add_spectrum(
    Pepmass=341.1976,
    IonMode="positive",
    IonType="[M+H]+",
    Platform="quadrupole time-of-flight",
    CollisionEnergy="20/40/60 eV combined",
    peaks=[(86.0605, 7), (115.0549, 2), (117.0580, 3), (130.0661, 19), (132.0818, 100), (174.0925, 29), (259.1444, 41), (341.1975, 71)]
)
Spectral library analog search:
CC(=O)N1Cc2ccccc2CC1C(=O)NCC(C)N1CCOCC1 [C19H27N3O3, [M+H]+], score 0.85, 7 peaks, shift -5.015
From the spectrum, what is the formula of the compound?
C19H24N4O2
Molecular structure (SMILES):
Cc1nccn1CCCNC(=O)C1Cc2ccccc2CN1C(C)=O
